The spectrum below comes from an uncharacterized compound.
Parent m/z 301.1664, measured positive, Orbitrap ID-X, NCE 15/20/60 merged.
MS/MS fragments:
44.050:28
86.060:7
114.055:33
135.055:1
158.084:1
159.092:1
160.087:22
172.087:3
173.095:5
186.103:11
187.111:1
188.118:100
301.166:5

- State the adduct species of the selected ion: [M+H]+
- Formula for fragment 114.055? C5H8NO2+
- Loss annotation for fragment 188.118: C5H7NO2
- Predicted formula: C16H20N4O2
- Propose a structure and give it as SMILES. CC(=O)N(C)CC(=O)N1CCCc2c1ccc1c2ncn1C
